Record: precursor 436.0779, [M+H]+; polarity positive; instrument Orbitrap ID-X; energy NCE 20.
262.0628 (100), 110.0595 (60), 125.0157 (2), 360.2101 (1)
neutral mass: 435.0707
formula: C21H19ClFNO4S
precursor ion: C21H20ClFNO4S+
groups: amide; sulfone; benzene ring; furan; aryl fluoride; aryl chloride
smiles: Cc1cc(S(=O)(=O)C(CNC(=O)Cc2ccc(Cl)cc2)c2ccco2)ccc1F
